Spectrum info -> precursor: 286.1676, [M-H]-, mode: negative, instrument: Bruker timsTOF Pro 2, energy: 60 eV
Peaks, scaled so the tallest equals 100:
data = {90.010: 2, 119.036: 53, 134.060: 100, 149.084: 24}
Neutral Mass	287.1746
Candidate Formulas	C15H21N5O (+0.9 ppm), C12H22FN5O2 (-3.1 ppm), C13H26N3O2P (-4.8 ppm), C14H26ClN3O (-5.4 ppm), C14H25NO5 (+5.6 ppm); 9 CHNOPSFCl formulas within 10 ppm
Formula	C15H21N5O
Fragments	149.084 C7H9N4-; 119.036 C5H3N4-
Groups	amide, pyrazole
Smiles	CCc1nn(C)c2[nH]nc(NC(=O)C3CC4CCC3C4)c12
